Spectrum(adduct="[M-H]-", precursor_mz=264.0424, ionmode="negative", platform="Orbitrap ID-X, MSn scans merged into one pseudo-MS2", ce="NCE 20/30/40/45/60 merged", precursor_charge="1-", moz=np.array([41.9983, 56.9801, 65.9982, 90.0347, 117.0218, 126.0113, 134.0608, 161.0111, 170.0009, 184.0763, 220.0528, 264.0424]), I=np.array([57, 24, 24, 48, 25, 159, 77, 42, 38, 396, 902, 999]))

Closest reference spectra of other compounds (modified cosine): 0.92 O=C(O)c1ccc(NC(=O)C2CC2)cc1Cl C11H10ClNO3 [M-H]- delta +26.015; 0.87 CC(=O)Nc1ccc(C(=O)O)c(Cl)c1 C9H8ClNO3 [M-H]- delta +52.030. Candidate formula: C13H12ClNO3. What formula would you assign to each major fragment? 220.0528 C12H11ClNO-, 184.0763 C12H10NO-, 134.0608 C8H8NO-, 126.0113 C6H5ClN-, 41.9983 CNO-. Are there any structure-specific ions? 41.9983 = cyanate. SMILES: O=C(O)c1ccc(NC(=O)C2CC=CC2)cc1Cl.
